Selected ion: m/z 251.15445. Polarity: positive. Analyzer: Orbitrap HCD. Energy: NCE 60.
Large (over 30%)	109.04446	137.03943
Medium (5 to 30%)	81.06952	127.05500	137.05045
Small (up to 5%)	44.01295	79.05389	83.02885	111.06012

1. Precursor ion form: [M+H]+
2. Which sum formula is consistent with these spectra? C14H19FN2O
3. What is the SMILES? Cc1cc(F)cc(C(=O)NC2CCCC2CN)c1
